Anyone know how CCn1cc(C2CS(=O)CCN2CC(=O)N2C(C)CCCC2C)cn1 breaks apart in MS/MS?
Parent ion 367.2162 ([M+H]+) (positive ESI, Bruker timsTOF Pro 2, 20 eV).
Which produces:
INTENSE, >30% | 367.2171 [C18H31N4O2S+], 245.1324 [C11H21N2O2S+], 183.1501 [C10H19N2O+]
MODERATE, 5-30% | 271.1482 [C13H23N2O2S+], 197.1656 [C11H21N2O+], 112.1130 [C7H14N+]
FAINT, <5% | 253.1374 [C13H21N2OS+], 226.1014 [C10H16N3OS+], 169.1349 [C9H17N2O+]
Collision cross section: 186.1
